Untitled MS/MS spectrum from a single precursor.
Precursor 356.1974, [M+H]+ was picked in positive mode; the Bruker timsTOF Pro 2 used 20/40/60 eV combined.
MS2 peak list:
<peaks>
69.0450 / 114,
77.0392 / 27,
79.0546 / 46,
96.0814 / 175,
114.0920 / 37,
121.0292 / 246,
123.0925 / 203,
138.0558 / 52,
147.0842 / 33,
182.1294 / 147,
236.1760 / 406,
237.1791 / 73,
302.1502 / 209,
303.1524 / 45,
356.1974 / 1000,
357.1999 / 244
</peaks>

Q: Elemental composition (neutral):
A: C20H25N3O3
Q: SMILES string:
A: c1ccc(OCC2CC2)c(C(=O)NC2CC(Cn3ccnc3)CC2O)c1
